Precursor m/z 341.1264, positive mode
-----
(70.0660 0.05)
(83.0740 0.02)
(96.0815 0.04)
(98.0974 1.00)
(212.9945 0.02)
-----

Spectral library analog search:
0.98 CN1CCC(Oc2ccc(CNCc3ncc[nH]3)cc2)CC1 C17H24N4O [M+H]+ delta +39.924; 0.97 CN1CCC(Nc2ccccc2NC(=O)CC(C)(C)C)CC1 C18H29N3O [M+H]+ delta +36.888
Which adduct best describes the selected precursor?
[M+H]+
Possible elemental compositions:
C18H12N8 (+1.9 ppm), C12H19F3N4O2S (+3.1 ppm), C14H18ClFN6O (-6.9 ppm), C10H19F2N6O3P (-9.7 ppm); 71 CHNOPSFCl formulas within 10 ppm
Deduce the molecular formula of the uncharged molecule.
C12H19F3N4O2S
Annotated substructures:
tertiary amine, sulfonamide, piperidine, pyrazole, trifluoromethyl
Any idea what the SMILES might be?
CN1CCC(N(C)S(=O)(=O)c2cnn(CC(F)(F)F)c2)CC1
Instrument:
Bruker timsTOF Pro 2
Energy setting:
40 eV
Collision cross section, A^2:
171.5
